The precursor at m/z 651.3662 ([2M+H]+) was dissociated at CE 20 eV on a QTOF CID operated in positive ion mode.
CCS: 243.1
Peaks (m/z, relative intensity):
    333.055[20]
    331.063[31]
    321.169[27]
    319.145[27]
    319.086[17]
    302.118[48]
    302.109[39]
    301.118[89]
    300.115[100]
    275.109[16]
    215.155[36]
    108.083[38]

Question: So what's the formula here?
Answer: C19H23N3O2
Question: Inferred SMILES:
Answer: CCn1ccc(CN(C)C(=O)CC2CC(=O)Nc3ccccc32)c1
